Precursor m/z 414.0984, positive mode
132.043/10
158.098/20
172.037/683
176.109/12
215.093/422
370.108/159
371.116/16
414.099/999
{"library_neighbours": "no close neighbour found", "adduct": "[M+Na]+", "neutral_mass": "391.1090", "formula": "C19H21NO6S", "fragments": "370.108 C18H21NNaO4S+, 172.037 C8H7NNaO2+", "neutral_losses": "CO2 (carbon dioxide) to 370.108", "groups": "carboxylic acid, aniline nitrogen, sulfonamide, benzene ring", "smiles": "CCCCN(c1ccccc1C(=O)O)S(=O)(=O)c1ccc2c(c1)OCCO2", "instrument": "Bruker timsTOF Pro 2", "collision_energy": "stepped 20/40/60 eV", "ccs": "195.3"}
